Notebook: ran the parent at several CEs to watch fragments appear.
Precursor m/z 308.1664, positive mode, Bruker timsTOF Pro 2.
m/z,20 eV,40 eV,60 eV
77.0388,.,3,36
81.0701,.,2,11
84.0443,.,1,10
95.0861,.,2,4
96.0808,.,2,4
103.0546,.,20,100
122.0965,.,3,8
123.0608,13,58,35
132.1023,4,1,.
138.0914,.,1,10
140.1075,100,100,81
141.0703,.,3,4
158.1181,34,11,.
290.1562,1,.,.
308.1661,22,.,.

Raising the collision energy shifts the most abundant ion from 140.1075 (C8H14NO+) to 103.0546 (C8H7+).
Adduct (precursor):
[M+H]+
Top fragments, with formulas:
158.1181 C8H16NO2+; 140.1075 C8H14NO+; 123.0608 C8H8F+; 103.0546 C8H7+; 81.0701 C6H9+; 77.0388 C6H5+
Elemental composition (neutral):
C17H22FNO3
Structure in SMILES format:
C1CCCC(CCC(=O)O)N1C(=O)C(C)c1cccc(F)c1
Best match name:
3-{1-[2-(3-fluorophenyl)propanoyl]piperidin-2-yl}propanoic acid
